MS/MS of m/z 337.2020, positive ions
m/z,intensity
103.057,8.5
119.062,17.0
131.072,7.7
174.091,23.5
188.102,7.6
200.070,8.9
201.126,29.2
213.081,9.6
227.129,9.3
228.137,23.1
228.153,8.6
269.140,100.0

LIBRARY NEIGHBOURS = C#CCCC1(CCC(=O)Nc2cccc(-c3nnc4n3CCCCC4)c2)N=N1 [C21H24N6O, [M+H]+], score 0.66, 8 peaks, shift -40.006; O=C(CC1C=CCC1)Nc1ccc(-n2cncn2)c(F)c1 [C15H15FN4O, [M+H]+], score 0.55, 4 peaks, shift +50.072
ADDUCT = [M+H]+
FORMULA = C20H24N4O
SMILES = O=C(CC1C=CCC1)Nc1cccc(-c2nnc3n2CCCCC3)c1
INSTRUMENT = Bruker timsTOF Pro 2
COLLISION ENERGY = 60 eV
CCS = 189.0
